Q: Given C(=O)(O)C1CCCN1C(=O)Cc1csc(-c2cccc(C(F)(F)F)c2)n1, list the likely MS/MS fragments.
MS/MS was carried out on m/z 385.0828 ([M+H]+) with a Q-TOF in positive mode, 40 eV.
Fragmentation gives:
abundant [> 30 %]: m/z 242.0250
less abundant [5–30 %]: m/z 70.0666,116.0714,270.0200
low abundance [≤ 5 %]: m/z 70.9966
